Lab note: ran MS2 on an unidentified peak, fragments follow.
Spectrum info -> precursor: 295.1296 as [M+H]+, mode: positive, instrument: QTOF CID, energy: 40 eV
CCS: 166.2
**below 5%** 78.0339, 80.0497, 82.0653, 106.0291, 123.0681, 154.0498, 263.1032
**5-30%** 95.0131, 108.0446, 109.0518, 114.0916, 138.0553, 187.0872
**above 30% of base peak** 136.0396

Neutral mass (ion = [M+H]+): 295.1296 - 1.0073 = 294.1223 Da.
Q: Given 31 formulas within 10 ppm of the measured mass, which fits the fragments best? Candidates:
C14H18N2O5 +2.6 ppm, 94%
C12H15FN6O2 -5.9 ppm, 93%
C13H19N4O2P -7.6 ppm, 93%
Fragment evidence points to C14H18N2O5; deviation +2.6 ppm, 7 rings plus double bonds.
The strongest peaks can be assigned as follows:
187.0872 C11H11N2O+, loss of C3H8O4
138.0553 C7H8NO2+, loss of C7H11NO3
136.0396 C7H6NO2+, loss of C7H13NO3
114.0916 C6H12NO+, loss of C8H7NO4
109.0518 C6H7NO+, loss of C8H12NO4
108.0446 C6H6NO+, loss of C8H13NO4
106.0291 C6H4NO+, loss of C8H15NO4
95.0131 C5H3O2+, loss of C9H16N2O3
78.0339 C5H4N+, loss of C9H15NO5
Substructures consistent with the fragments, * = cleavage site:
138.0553 *C(=O)c1ccc(OC)nc1
136.0396 *C(=O)c1ccc(OC)nc1
114.0916 *N1CCCC1(*)COC
109.0518 *c1ccc(OC)nc1
The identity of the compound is COCC1(C(=O)O)CCCN1C(=O)c1ccc(OC)nc1, formula C14H18N2O5.
